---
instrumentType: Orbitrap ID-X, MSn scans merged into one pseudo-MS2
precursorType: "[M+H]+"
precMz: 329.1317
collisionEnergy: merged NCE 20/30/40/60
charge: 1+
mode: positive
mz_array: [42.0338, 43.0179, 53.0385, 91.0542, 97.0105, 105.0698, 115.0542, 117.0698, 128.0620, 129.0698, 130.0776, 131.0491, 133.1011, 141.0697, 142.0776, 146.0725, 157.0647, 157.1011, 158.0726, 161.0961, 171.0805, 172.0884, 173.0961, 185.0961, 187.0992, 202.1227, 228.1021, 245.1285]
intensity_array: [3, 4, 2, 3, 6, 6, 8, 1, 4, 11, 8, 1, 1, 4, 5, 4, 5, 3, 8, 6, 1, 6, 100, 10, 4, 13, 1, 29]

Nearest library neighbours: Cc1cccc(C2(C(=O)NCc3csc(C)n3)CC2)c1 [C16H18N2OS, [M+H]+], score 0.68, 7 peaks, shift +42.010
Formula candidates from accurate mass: C18H20N2O2S (-0.4 ppm), C15H18F2N2O4 (+2.9 ppm), C13H20F4N2OS (+3.6 ppm); 28 CHNOPSFCl formulas within 5 ppm
Formula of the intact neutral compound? C18H20N2O2S
Elucidated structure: Cc1cc2c(cc1C)C1CC(C)(O2)N(Cc2cccs2)C(=O)N1
